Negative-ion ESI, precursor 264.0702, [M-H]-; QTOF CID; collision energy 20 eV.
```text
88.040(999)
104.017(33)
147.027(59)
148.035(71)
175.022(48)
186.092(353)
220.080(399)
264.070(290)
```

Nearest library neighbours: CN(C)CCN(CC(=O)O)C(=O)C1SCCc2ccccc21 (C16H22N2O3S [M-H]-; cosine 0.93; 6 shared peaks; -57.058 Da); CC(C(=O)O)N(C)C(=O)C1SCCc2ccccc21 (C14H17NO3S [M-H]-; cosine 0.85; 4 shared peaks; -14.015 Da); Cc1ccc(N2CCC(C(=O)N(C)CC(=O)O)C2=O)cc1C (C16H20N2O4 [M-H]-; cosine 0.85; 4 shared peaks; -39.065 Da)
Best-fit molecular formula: C13H15NO3S
Which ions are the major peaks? 220.080 C12H14NOS-; 186.092 C12H12NO-; 175.022 C10H7OS-; 148.035 C9H8S-; 147.027 C9H7S-; 104.017 C3H6NOS-; 88.040 C3H6NO2-
What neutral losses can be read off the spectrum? CO2 (carbon dioxide) to 220.080
How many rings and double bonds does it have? 7
Functional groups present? carboxylic acid, amide, thioether, benzene ring
Report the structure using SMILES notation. CN(CC(=O)O)C(=O)C1SCCc2ccccc21
